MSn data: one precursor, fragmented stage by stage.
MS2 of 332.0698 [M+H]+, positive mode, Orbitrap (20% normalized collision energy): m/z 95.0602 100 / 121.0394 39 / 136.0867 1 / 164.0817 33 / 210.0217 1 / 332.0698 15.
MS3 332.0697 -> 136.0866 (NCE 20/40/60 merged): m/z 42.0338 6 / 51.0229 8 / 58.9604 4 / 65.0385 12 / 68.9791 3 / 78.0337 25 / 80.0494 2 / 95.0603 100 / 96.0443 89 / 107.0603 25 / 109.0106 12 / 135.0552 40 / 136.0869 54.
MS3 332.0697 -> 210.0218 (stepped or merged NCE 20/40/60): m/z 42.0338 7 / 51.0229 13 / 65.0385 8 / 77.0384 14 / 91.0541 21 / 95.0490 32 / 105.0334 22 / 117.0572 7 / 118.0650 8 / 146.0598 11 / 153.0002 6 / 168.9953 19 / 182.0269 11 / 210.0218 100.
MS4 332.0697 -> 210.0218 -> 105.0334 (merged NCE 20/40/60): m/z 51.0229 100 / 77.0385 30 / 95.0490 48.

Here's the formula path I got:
C15H14N3O4S+ -(C6H6N2O)-> C9H8NO3S+
formula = C15H13N3O4S
smiles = CN1C(C(=O)Nc2ccccn2)=C(O)c2ccccc2S1(=O)=O
name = piroxicam
